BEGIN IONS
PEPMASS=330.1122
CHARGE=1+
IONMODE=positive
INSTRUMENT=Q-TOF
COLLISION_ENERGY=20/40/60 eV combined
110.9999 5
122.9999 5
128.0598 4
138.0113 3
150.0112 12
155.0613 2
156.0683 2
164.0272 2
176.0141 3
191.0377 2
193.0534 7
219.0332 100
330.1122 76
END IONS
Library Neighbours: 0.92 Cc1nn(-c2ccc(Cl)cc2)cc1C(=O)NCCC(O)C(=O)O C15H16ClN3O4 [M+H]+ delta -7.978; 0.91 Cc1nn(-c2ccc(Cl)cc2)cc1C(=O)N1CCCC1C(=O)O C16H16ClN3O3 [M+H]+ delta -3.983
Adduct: [M+H]+
Candidate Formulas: C16H16ClN5O (+1.8 ppm), C8H20ClN7O3S (+3.8 ppm), C10H17F6NO4 (-3.8 ppm); 61 CHNOPSFCl formulas within 10 ppm
Formula: C16H16ClN5O
Fragments: 219.0332 C11H8ClN2O+, 193.0534 C10H10ClN2+, 110.9999 C6H4Cl+
Smiles: CCn1cc(NC(=O)c2cn(-c3ccc(Cl)cc3)nc2C)cn1
Name: 1-(4-chlorophenyl)-N-(1-ethyl-1H-pyrazol-4-yl)-3-methyl-1H-pyrazole-4-carboxamide
